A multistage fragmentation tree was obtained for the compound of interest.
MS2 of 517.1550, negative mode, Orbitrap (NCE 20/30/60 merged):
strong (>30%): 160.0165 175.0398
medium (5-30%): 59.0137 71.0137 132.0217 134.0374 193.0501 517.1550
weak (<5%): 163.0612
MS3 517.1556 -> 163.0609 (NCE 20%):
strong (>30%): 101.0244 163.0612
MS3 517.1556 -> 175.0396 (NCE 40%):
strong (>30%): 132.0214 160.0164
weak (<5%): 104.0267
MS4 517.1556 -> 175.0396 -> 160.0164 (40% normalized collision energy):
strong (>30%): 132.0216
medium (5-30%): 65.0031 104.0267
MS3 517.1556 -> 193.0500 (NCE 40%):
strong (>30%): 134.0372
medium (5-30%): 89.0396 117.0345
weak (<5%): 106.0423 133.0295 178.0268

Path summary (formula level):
C22H29O14- -(C16H18O9)-> C6H11O5-
C22H29O14- -(C12H22O11)-> C10H7O3- -(CH3)-> C9H4O3-
C22H29O14- -(C12H20O10)-> C10H9O4-
Q: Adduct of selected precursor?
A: [M-H]-
Q: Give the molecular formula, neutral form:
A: C22H30O14
Q: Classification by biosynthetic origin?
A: Shikimates and Phenylpropanoids; Phenylpropanoids (C6-C3)
Q: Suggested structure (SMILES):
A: COc1cc(C=CC(=O)OC2C(O)C(CO)OC2(CO)OC2OC(CO)C(O)C(O)C2O)ccc1O
Q: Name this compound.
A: Sibiricose A5
